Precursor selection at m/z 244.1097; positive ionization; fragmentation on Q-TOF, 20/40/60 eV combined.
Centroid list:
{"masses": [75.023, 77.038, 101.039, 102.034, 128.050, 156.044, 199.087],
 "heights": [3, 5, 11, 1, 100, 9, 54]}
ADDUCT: [M+H]+
NEUTRAL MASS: 243.1008
PRECURSOR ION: C13H14N3O2+
FRAGMENTS: 199.087 C12H11N2O+, 156.044 C10H6NO+, 128.050 C9H6N+, 77.038 C6H5+
NEUTRAL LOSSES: CH3NO (formamide (or NH3 + CO)) to 199.087
DIAGNOSTIC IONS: 77.038 = phenyl
FORMULA: C13H13N3O2
RDBE: 9
GROUPS: amide, benzene ring, pyridine
SMILES: CC(NC(=O)c1nccc2ccccc12)C(N)=O
